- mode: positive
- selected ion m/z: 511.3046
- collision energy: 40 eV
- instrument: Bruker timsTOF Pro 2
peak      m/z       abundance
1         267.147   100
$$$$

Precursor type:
[2M+Na]+
Molecular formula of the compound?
C15H20N2O
